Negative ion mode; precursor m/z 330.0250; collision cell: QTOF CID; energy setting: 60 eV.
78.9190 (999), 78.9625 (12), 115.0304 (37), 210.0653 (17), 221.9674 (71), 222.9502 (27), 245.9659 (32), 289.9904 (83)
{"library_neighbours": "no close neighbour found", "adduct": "[M-H]-", "formula": "C15H14BrN3O", "diagnostic_ions": "78.9190 = bromide", "smiles": "C=C1CC(C)(C(=O)Nc2ccc3cc(Br)cnc3n2)C1"}
